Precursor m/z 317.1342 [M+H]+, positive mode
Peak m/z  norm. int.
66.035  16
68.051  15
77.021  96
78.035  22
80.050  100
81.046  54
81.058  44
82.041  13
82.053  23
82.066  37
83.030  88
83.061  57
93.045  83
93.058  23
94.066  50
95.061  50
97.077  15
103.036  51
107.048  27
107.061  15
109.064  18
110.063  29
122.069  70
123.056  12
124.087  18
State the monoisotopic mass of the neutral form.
316.1259
Candidate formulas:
C12H15F3N6O (+3.1 ppm), C14H21F5S (-4.7 ppm), C11H17FN6O4 (-8.2 ppm), C9H24N4O4S2 (+9.6 ppm); 52 CHNOPSFCl formulas within 10 ppm
Formula:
C12H15F3N6O
Structure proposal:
CC1=C(C(=O)NC(C2CC2)C(F)(F)F)Cn2nnnc2N1C
Instrument:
Bruker timsTOF Pro 2
CE:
60 eV
CCS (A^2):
172.3
